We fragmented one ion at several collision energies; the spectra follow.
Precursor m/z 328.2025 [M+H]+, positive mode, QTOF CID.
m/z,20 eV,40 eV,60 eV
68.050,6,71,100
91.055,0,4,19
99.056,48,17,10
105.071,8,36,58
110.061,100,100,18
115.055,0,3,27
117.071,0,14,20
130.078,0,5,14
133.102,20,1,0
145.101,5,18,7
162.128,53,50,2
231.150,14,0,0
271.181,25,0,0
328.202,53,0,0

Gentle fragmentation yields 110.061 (C6H8NO+) as the main ion, while stronger fragmentation makes 68.050 (C4H6N+) the main ion.
What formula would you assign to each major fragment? 231.150 C14H19N2O+, 162.128 C11H16N+, 145.101 C11H13+, 133.102 C10H13+, 130.078 C10H10+, 117.071 C9H9+, 115.055 C9H7+, 110.061 C6H8NO+. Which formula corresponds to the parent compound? C19H25N3O2. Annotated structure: Cc1ccccc1C1(CNC(=O)N(C)Cc2c(C)noc2C)CC1.
